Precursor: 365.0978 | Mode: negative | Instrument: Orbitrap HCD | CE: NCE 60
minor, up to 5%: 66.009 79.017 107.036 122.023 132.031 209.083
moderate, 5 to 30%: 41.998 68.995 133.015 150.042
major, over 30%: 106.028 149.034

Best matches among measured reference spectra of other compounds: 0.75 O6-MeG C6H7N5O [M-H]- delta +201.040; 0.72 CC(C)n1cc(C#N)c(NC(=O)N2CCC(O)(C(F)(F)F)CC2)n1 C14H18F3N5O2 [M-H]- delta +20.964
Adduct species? [M-H]-
Uncharged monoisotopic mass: 366.1052
From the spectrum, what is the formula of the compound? C15H13F3N6O2
Please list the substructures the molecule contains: amide; benzene ring; imidazole; pyrimidine; trifluoromethyl
Which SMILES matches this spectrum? Nc1nc(OCc2ccc(CNC(=O)C(F)(F)F)cc2)c2[nH]cnc2n1
